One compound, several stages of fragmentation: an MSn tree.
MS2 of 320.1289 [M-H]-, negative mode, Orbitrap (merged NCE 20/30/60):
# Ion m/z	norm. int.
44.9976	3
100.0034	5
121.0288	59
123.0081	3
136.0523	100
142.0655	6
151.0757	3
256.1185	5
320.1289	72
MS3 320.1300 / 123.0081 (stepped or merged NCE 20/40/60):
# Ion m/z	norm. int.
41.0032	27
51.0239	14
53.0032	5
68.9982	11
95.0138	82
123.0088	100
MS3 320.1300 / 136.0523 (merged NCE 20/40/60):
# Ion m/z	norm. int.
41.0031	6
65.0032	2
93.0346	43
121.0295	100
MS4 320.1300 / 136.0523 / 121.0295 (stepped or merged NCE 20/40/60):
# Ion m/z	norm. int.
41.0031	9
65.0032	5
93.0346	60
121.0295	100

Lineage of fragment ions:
C20H18NO3-, minus C12H10NO gives C8H8O2-, minus CH3 gives C7H5O2-
Question: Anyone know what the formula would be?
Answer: C20H19NO3
Question: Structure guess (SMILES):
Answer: COc1ccc(CC(=O)Nc2cccc3ccccc23)cc1OC
